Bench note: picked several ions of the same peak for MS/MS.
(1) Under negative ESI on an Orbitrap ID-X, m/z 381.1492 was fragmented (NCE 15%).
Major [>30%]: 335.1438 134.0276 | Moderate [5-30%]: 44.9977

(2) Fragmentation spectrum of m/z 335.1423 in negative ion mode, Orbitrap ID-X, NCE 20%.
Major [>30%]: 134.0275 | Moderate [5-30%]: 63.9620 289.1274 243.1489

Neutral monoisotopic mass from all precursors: 336.1510 from 381.1492 as [M+HCOO]-, 336.1496 from 335.1423 as [M-H]-.
Molecular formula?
C17H24N2O3S
Identify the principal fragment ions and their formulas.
from the [M+HCOO]- precursor, 335.1438 C17H23N2O3S-; 134.0276 C4H8NO2S-
Annotation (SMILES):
O=C(NC(c1ccccc1)C1CCCC1)N1CCS(=O)(=O)CC1
